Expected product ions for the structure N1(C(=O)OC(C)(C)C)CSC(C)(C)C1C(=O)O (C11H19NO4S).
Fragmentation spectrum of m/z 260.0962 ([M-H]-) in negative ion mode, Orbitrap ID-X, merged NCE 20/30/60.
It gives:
strong (>30%): 73.065 [C4H9O-] 96.045 [C5H6NO-] 170.118 [C9H16NO2-]
medium (5-30%): 57.034 [C3H5O-] 260.097 [C11H18NO4S-]
